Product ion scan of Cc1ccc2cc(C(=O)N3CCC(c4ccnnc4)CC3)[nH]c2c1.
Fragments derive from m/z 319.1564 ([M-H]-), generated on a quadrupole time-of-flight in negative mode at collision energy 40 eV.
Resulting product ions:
ions = [(93.0457, 3, "C5H5N2-"), (129.0586, 4, "C9H7N-"), (130.0665, 100, "C9H8N-"), (173.0722, 12, "C10H9N2O-"), (187.0878, 2, "C11H11N2O-"), (199.0877, 16, "C12H11N2O-"), (250.0987, 4), (319.1575, 5, "C19H19N4O-")]
